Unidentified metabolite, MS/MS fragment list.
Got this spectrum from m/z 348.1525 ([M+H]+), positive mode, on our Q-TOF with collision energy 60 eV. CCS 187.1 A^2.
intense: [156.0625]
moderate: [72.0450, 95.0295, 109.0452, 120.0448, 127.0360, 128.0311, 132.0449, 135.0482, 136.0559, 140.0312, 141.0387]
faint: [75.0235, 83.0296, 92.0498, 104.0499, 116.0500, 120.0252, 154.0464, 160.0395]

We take [M+H]+, so the intact neutral weighs 348.1525 - 1.0073 = 347.1452 Da.
The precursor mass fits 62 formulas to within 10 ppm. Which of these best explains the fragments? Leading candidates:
C15H20F3N3O3 -1.3 ppm, 99%
C18H19F2N3O2 +2.0 ppm, 100%
C16H24F2NO3P -2.8 ppm, 99%
C10H18FN9O4 -3.9 ppm, 99%
C13H20ClF2N7 +4.5 ppm, 97%
In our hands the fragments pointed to C18H19F2N3O2: +2.0 ppm, RDBE 10.
Fragment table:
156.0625 C8H8F2N+, loss of C10H12N2O2
141.0387 C7H5F2N+, loss of C11H15N2O2
140.0312 C7H4F2N+, loss of C11H16N2O2
120.0448 C7H6NO+, loss of C11H14F2N2O
109.0452 C7H6F+, loss of C11H14FN3O2; fluorobenzyl
Fragment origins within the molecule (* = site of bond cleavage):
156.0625 *CN(C)c1c(F)cccc1F
141.0387 *N(C)c1c(F)cccc1F
140.0312 *N(C)c1c(F)cccc1F
Compound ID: 4-{2-[(2,6-difluorophenyl)(methyl)amino]acetamido}-N,N-dimethylbenzamide; molecular formula C18H19F2N3O2; SMILES N(C(=O)CN(C)c1c(F)cccc1F)c1ccc(C(=O)N(C)C)cc1
